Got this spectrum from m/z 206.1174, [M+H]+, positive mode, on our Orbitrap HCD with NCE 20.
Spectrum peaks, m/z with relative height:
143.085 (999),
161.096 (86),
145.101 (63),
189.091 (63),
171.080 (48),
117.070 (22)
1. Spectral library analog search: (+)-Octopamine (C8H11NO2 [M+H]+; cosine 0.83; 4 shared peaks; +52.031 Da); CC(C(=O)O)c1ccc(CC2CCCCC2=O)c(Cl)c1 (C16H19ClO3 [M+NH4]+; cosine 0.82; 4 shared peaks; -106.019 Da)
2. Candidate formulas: C12H15NO2 (-0.8 ppm), C7H16ClN5 (+3.4 ppm), C5H15N7S (-4.1 ppm)
3. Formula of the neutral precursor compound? C12H15NO2
4. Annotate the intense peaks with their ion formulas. 161.096 C11H13O+, 145.101 C11H13+, 143.085 C11H11+
5. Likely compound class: Carboxylic acids and derivatives
6. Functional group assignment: carboxylic acid; primary amine; benzene ring
7. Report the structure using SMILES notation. C(=O)(O)C1(N)CCCCc2ccccc21
